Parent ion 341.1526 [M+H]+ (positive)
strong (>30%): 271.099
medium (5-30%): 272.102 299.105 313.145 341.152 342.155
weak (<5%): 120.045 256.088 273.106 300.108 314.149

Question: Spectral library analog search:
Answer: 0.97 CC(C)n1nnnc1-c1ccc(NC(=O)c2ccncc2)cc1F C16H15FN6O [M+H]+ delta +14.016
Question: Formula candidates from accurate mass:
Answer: C17H17FN6O (+1.6 ppm), C9H24N8O2S2 (-3.1 ppm), C18H25ClO4 (+3.5 ppm), C21H21FO3 (-6.3 ppm); 59 CHNOPSFCl formulas within 10 ppm
Question: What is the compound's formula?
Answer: C17H17FN6O
Question: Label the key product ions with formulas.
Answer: 299.105 C14H12FN6O+
Question: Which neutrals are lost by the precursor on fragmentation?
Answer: C3H6 (propene) to 299.105
Question: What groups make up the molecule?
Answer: amide, benzene ring, pyridine, aryl fluoride
Question: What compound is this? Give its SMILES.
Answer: CC(C)n1nnnc1-c1ccc(NC(=O)Cc2cccnc2)cc1F
Question: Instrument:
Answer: Bruker timsTOF Pro 2
Question: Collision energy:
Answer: 20 eV
Question: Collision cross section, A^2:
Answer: 173.5
